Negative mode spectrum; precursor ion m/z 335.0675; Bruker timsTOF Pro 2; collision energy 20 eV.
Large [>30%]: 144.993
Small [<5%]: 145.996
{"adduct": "[M-H]-", "candidate_formulas": "C10H22ClFN2O3S2 (+1.0 ppm), C16H14F2N2O2S (+1.1 ppm), C11H10ClFN10 (-4.4 ppm); 109 CHNOPSFCl formulas within 10 ppm", "formula": "C16H14F2N2O2S", "fragments": "144.993 C6H3F2S-", "groups": "amide, thioether, benzene ring, aryl fluoride", "smiles": "NC(=O)c1cccc(NC(=O)CCSc2ccc(F)c(F)c2)c1", "name": "3-{3-[(3,4-difluorophenyl)sulfanyl]propanamido}benzamide"}
